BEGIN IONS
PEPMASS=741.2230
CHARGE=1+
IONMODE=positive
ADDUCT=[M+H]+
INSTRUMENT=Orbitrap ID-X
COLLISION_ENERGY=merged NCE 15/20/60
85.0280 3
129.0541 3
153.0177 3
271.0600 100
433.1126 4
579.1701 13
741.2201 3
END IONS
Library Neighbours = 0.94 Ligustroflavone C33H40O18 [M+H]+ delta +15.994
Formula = C33H40O19
Diagnostic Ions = 153.0177 = flavonoid A-ring RDA ion (1,3A+)
Smiles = CC1OC(OC2C(Oc3cc(O)c4c(=O)cc(-c5ccc(O)cc5)oc4c3)OC(COC3OC(CO)C(O)C(O)C3O)C(O)C2O)C(O)C(O)C1O
